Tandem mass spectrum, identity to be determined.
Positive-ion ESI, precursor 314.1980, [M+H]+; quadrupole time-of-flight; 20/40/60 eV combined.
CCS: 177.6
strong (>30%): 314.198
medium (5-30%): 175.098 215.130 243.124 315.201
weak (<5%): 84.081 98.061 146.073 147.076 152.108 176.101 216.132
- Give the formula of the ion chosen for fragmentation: C17H24N5O+
- Losses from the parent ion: C4H9N (pyrrolidine) to 243.124
- Determine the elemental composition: C17H23N5O
- SMILES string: c1(C)nn(C)c2nccc(N3CCC(C(=O)N4CCCC4)C3)c12
